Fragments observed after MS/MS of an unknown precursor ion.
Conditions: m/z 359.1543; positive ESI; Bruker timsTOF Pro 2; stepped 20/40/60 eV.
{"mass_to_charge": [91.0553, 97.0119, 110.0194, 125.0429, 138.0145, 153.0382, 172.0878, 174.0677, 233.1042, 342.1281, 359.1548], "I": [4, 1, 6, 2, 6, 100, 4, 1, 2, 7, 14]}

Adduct [M+H]+ -> M = 359.1543 - 1.0073 = 358.1470 Da
Formula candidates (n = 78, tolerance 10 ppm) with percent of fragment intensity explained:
C11H22N10S2 0.0 ppm, 100%
C12H21F3N4O5 +1.7 ppm, 100%
C18H22N4O2S +1.9 ppm, 100%
C13H17F3N8O -2.0 ppm, 100%
C13H23ClN8S +4.3 ppm, 100%
Coverage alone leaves C18H22N4O2S and C11H22N10S2 tied. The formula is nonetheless C18H22N4O2S (+1.9 ppm, RDBE 10).
Interpretation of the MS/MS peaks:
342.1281 C18H20N3O2S+, loss of ammonia (H3N)
172.0878 C10H10N3+, loss of C8H13NO2S
153.0382 C8H9OS+, loss of C10H14N4O
110.0194 C6H6S+, loss of C12H17N4O2
The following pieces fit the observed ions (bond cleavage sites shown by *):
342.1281 *C(=O)c1cccnc1N1CCN(C(=O)c2cc(C)c(CC)s2)CC1
153.0382 *C(=O)c1cc(C)c(CC)s1
Thus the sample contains 2-[4-(5-ethyl-4-methylthiophene-2-carbonyl)piperazin-1-yl]pyridine-3-carboxamide (C18H22N4O2S), drawn as CCc1sc(C(=O)N2CCN(c3ncccc3C(N)=O)CC2)cc1C.
